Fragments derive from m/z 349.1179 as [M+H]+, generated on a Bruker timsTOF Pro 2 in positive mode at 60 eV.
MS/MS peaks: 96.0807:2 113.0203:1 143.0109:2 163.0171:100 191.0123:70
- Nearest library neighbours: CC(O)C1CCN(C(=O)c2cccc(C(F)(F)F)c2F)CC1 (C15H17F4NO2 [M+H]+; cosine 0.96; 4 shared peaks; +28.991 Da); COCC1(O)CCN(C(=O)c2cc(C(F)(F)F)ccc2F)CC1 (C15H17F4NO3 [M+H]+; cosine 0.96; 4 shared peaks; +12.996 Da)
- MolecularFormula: C15H16F4N2O3
- Label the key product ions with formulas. 163.0171 C7H3F4+
- Candidate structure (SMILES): NC(=O)CC1(O)CCCN(C(=O)c2cc(F)cc(C(F)(F)F)c2)C1
